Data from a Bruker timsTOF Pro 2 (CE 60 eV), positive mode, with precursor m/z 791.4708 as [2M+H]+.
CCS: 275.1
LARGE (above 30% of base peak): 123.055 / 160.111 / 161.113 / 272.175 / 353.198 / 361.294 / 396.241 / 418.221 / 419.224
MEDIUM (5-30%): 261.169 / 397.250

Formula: C22H29N5O2
Name: 1-benzyl-3-[4-(1-ethyl-1H-pyrazole-4-carbonyl)piperazin-1-yl]piperidin-2-one
Smiles: C1CC(N2CCN(C(=O)c3cnn(CC)c3)CC2)C(=O)N(Cc2ccccc2)C1
